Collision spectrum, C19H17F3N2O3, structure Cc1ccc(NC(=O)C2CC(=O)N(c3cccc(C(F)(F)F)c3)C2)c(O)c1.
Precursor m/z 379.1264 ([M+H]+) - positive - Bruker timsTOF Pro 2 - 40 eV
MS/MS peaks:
strong (>30%): 174.0530 [C8H7F3N+]
medium (5-30%): 124.0761 [C7H10NO+] 146.0605 [C9H8NO+] 160.0764 188.0711 [C11H10NO2+]
weak (<5%): 123.0683 [C7H9NO+] 144.0814 178.0868 206.0819 [C11H12NO3+] 228.0641 [C11H9F3NO+]
CCS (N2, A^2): 192.8
